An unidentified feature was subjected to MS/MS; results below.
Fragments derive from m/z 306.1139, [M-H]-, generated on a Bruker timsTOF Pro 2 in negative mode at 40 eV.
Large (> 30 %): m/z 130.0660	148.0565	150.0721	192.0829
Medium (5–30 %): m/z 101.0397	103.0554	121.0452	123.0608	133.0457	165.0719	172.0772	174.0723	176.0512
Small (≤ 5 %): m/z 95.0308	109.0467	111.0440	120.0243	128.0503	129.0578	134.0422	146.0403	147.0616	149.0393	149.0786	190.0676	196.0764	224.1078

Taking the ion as [M-H]-, the neutral mass is 306.1139 + 1.0073 = 307.1212 Da.
A 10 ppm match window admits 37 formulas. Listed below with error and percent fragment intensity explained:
C16H18FNO4 -2.6 ppm, 100%
C12H14FN7O2 +6.1 ppm, 100%
C17H16F3NO +9.0 ppm, 100%
No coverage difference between C16H18FNO4 and C12H14FN7O2 was observed; formula = C16H18FNO4 (-2.6 ppm, RDBE 8).
Assign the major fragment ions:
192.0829 C11H11FNO-, loss of C5H6O3
172.0772 C11H10NO-, loss of C5H7FO3
150.0721 C9H9FN-, loss of C7H8O4
148.0565 C9H7FN-, loss of C7H10O4
130.0660 C9H8N-, loss of C7H9FO4
Interpreted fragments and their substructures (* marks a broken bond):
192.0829 *CC(=O)N1CCc2cc(F)c(*)cc2C1
150.0721 *c1cc2c(cc1F)CCN(*)C2
148.0565 *c1cc2c(cc1F)CCN(*)C2
Annotation: O=C(O)c1cc2c(cc1F)CCN(C(=O)CC1(O)CCC1)C2, C16H18FNO4
